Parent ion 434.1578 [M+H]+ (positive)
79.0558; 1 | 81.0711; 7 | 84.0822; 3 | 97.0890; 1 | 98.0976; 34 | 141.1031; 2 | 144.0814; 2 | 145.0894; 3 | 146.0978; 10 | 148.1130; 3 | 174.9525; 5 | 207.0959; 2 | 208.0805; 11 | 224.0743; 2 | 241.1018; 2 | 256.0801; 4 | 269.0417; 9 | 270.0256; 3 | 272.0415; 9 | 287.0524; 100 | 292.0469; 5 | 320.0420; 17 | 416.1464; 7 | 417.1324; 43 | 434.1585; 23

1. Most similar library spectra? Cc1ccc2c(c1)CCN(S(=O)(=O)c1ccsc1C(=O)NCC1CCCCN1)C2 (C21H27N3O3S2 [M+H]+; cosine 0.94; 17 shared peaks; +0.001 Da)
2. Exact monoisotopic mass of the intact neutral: 433.1494
3. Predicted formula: C21H27N3O3S2
4. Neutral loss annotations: H3N (ammonia) to 417.1324
5. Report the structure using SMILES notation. Cc1ccc2c(c1)CN(S(=O)(=O)c1ccsc1C(=O)NCC1CCCCN1)CC2
6. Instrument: Bruker timsTOF Pro 2
7. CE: 40 eV
8. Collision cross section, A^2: 197.1
